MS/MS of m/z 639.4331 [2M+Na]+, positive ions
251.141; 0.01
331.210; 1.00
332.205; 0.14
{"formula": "C16H28N4O2", "smiles": "Cc1nn(C)c(C)c1CCCNC(=O)NCCC1(O)CCC1", "instrument": "Bruker timsTOF Pro 2", "collision_energy": "20 eV", "ccs": "243.3"}
